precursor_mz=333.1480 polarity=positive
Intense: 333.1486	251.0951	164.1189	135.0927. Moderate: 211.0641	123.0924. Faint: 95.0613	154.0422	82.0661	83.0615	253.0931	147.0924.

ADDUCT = [M+H]+
NEUTRAL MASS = 332.1404
FORMULA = C17H21ClN4O
GROUPS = amide; tertiary amine; benzene ring; pyrrolidine; pyrazole; aryl chloride
SMILES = Cc1ccc(Cl)cc1NC(=O)CN1CCCC1c1ccnn1C
NAME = N-(5-chloro-2-methylphenyl)-2-[2-(1-methyl-1H-pyrazol-5-yl)pyrrolidin-1-yl]acetamide
INSTRUMENT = Bruker timsTOF Pro 2
COLLISION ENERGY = 20 eV
CCS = 176.8
